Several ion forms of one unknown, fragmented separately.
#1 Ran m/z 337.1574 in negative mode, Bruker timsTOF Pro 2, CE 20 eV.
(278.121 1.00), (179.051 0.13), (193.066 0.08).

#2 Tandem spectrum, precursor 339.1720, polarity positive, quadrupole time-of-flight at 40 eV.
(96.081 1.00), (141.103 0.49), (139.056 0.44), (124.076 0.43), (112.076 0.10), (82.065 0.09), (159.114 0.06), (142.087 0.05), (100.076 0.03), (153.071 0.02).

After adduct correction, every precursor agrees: 338.1647 from 337.1574 as [M-H]-, 338.1647 from 339.1720 as [M+H]+.
Question: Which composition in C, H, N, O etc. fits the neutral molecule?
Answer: C17H23FN2O4
Question: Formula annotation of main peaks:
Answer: from the [M+H]+ precursor, 141.103 C7H13N2O+, 139.056 C8H8FO+, 124.076 C7H10NO+, 112.076 C6H10NO+, 96.081 C6H10N+
Question: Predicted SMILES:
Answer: C1CCC(O)(CC(N)=O)CN1C(=O)CCc1ccc(OC)c(F)c1
Question: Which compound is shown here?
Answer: 2-{1-[3-(3-fluoro-4-methoxyphenyl)propanoyl]-3-hydroxypiperidin-3-yl}acetamide
